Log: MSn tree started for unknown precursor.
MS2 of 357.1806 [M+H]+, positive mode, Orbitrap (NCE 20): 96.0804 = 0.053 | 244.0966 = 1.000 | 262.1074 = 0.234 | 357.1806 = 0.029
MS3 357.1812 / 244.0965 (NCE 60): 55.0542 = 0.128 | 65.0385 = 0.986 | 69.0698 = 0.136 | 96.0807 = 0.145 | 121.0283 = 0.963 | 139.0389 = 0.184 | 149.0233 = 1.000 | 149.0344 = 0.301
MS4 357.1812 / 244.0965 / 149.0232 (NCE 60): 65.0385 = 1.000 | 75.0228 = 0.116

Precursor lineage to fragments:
C20H25N2O4+, minus C6H11NO gives C14H14NO3+
1. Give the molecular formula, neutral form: C20H24N2O4
2. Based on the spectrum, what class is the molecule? Benzene and substituted derivatives / Benzoic acids and derivatives
3. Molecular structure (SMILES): O=C1CCCCCN1C(=O)c1cccc(C(=O)N2CCCCCC2=O)c1
